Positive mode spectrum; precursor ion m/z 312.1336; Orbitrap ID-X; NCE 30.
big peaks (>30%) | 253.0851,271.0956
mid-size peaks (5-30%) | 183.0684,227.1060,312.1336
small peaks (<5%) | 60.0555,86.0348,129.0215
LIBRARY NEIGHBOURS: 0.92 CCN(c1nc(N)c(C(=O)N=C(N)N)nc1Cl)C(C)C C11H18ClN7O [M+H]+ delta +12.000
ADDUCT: [M+H]+
FORMULA: C12H18ClN7O
PRECURSOR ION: C12H19ClN7O+
FRAGMENTS: 271.0956 C9H14ClN7O+, 253.0851 C11H14ClN4O+, 227.1060 C10H16ClN4+
CLASS: Pyrazines
NAME: n,n-hexamethyleneamiloride
SMILES: NC(N)=NC(=O)c1nc(Cl)c(N2CCCCCC2)nc1N
